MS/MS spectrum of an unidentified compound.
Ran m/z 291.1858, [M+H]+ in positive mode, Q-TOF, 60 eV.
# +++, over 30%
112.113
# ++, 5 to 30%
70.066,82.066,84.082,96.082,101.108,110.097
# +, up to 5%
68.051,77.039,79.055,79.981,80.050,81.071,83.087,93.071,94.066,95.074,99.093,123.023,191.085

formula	C12H26N4O2S
smiles	CN1CCN(CC2(C)CCN(S(N)(=O)=O)CC2)CC1
